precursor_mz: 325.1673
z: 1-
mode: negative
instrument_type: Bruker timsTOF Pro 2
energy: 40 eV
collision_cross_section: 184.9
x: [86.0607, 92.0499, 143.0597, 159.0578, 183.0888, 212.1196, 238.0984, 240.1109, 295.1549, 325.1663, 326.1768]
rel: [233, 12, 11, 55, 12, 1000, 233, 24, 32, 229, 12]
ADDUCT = [M-H]-
NEUTRAL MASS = 326.1743
PRECURSOR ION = C18H21N4O2-
FRAGMENTS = 238.0984 C14H12N3O-, 212.1196 C13H14N3-, 86.0607 C4H8NO-
NEUTRAL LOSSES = C4H9NO (morpholine) to 238.0984
FORMULA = C18H22N4O2
RDBE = 10
GROUPS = urea; benzene ring; morpholine; pyrazole
SMILES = Cc1c(C2CC2)nn(-c2ccccc2)c1NC(=O)N1CCOCC1
